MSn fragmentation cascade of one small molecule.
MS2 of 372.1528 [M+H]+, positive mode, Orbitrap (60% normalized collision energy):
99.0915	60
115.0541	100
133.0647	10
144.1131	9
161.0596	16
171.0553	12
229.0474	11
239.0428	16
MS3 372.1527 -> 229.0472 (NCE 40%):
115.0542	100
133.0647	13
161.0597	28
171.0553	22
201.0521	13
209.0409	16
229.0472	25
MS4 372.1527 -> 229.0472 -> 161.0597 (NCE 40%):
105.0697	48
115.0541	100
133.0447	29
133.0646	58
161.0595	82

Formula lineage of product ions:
C17H21F3N3O3+ -(C6H13N3O)-> C11H8F3O2+
{"formula": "C17H20F3N3O3", "smiles": "NC(=O)CN1CCN(C(=O)C2CC2c2ccc(OC(F)(F)F)cc2)CC1"}
